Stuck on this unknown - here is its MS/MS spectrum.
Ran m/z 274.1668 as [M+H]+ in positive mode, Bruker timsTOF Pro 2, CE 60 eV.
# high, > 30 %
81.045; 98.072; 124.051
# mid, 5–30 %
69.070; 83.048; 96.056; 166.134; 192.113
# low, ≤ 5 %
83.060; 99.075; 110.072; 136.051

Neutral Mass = 273.1590
Precursor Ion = C14H20N5O+
Fragments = 192.113 C10H14N3O+, 166.134 C9H16N3+, 124.051 C5H6N3O+, 110.072 C5H8N3+, 98.072 C4H8N3+, 96.056 C4H6N3+, 81.045 C4H5N2+, 69.070 C5H9+
Formula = C14H19N5O
Rdbe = 8
Groups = amide, pyrazole
Smiles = Cn1nc(C2CCCC2)cc1NC(=O)Cc1ccn[nH]1
